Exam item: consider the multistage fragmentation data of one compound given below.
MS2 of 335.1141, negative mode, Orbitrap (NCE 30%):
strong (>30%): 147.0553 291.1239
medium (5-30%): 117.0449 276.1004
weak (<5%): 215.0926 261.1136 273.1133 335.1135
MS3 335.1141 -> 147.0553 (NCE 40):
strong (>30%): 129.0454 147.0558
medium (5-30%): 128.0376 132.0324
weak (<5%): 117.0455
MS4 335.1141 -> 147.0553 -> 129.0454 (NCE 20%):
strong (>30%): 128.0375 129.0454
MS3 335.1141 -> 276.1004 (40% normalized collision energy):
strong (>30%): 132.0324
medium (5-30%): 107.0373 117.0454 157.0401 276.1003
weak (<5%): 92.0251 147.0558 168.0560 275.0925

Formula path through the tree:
C18H15N4O3- -(C2H3O2)-> C16H12N4O-
1. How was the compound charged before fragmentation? [M-H]-
2. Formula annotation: C18H16N4O3
3. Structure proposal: COc1ccc(Nc2nccc(Nc3cccc(C(=O)O)c3)n2)cc1
